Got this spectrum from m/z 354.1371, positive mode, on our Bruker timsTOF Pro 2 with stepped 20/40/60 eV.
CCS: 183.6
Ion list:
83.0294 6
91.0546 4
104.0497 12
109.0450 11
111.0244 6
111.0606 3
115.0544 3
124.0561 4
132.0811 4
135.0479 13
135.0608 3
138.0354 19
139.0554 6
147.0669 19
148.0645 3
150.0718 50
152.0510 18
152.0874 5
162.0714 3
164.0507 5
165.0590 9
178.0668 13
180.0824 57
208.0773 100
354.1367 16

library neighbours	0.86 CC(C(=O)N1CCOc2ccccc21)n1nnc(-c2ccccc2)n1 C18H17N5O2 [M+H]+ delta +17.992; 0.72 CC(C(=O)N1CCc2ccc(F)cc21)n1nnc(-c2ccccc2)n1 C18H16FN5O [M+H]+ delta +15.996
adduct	[M+H]+
candidate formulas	C18H16FN5O2 (+2.9 ppm), C14H21F2NO7 (+3.4 ppm), C12H24ClF4N3S (-4.9 ppm); 70 CHNOPSFCl formulas within 10 ppm
formula	C18H16FN5O2
fragments	208.0773 C11H11FNO2+; 180.0824 C10H11FNO+; 150.0718 C9H9FN+
groups	amide; benzene ring; aryl fluoride
smiles	CC(C(=O)N1CCOc2cc(F)ccc21)n1nnc(-c2ccccc2)n1
name	1-(7-fluoro-3,4-dihydro-2H-1,4-benzoxazin-4-yl)-2-(5-phenyl-2H-1,2,3,4-tetrazol-2-yl)propan-1-one
